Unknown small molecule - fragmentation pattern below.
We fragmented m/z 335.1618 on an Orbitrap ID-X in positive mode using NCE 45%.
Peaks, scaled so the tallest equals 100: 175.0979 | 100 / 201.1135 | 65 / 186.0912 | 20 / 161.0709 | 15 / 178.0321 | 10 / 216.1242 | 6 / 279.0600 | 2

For [M+H]+ the neutral molecule weighs 335.1618 - 1.0073 = 334.1545.
Filtering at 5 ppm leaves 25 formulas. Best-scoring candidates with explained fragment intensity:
C10H20ClFN10 +0.1 ppm, 49%
C18H18N6O +0.9 ppm, 94%
C15H19FN6O2 -2.5 ppm, 94%
C16H23N4O2P -4.0 ppm, 91%
C17H23ClN4O -4.5 ppm, 91%
Result: C18H18N6O (+0.9 ppm, RDBE 13). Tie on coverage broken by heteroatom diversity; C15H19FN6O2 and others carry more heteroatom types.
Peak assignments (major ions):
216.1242 C11H14N5+, loss of C7H5NO
201.1135 C11H13N4+, loss of C7H6N2O
175.0979 C9H11N4+, loss of C9H8N2O
161.0709 C9H9N2O+, loss of C9H10N4
Structure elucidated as Cc1cc2c(N3CCN(c4nc5ccccc5o4)CC3)nccn2n1; its formula is C18H18N6O.
